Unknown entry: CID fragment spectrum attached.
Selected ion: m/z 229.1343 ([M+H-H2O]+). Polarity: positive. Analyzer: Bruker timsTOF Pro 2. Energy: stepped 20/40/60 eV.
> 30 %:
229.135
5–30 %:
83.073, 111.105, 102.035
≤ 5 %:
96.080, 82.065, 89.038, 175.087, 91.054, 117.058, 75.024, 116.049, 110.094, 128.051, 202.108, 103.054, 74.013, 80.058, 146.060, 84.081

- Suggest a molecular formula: C14H18N2O2
- SMILES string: C(CN1CCC(O)CC1)Oc1cccc(C#N)c1
